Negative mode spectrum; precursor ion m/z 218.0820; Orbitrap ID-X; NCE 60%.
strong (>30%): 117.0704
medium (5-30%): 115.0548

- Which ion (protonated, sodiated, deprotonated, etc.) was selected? [M-H]-
- Possible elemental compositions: C10H15F2NS (-0.2 ppm), C12H13NO3 (-1.2 ppm), C6H14N5O2P (+3.5 ppm), C7H13F4NO2 (+4.7 ppm); 5 CHNOPSFCl formulas within 5 ppm
- Molecular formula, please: C12H13NO3
- Enter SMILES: CN1C(=O)CC(C(=O)O)C1c1ccccc1
